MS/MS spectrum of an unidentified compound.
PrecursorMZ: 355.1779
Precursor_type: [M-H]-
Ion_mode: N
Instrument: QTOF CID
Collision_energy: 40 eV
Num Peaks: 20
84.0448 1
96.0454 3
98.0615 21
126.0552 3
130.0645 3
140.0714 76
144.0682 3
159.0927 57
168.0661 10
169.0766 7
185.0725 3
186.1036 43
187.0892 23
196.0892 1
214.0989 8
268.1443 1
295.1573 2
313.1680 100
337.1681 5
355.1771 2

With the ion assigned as [M-H]-, the free molecule has mass 355.1779 + 1.0073 = 356.1852.
Got 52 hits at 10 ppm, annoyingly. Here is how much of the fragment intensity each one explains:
C19H24N4O3 +0.9 ppm, 100%
C12H24N10OS -1.0 ppm, 99%
C13H25N8O2P +3.8 ppm, 100%
C12H21FN10O2 +5.3 ppm, 100%
C17H23F3N4O +7.8 ppm, 99%
Tie-break: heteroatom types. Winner C19H24N4O3 (+0.9 ppm, RDBE 10); runner-up C13H25N8O2P needs more element kinds.
Annotated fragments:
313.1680 C17H21N4O2-, loss of ketene (C2H2O)
186.1036 C11H12N3-, loss of C8H11NO3
159.0927 C10H11N2-, loss of C9H12N2O3
140.0714 C7H10NO2-, loss of C12H13N3O
98.0615 C5H8NO-, loss of C14H15N3O2
Structure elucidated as CC(=O)N1CCCC(O)(C(=O)Nc2cnn(-c3ccc(C)cc3C)c2)C1; its formula is C19H24N4O3.
Stereochemistry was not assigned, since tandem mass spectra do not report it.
